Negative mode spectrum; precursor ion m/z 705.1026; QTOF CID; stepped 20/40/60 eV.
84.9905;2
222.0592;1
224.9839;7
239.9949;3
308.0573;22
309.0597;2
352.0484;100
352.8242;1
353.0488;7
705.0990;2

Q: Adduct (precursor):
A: [2M-H]-
Q: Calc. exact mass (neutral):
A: 353.0545
Q: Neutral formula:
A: C13H14F3NO5S
Q: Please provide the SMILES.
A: O=C(O)C1CCN(S(=O)(=O)c2cccc(OC(F)(F)F)c2)CC1
